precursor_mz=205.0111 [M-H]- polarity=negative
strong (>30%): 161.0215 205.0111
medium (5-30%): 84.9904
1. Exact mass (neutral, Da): 206.0191
2. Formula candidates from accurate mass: C6H2N6O3 (-2.2 ppm), C5H10Cl2F2N2 (-2.6 ppm), C14H6S (-3.1 ppm), C8H5F3O3 (-3.4 ppm); 6 CHNOPSFCl formulas within 5 ppm
3. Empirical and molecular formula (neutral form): C8H5F3O3
4. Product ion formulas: 161.0215 C7H4F3O-
5. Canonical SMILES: O=C(O)c1cc(O)cc(C(F)(F)F)c1
6. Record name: 3-hydroxy-5-(trifluoromethyl)benzoic Acid
7. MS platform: Orbitrap ID-X
8. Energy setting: NCE 20%
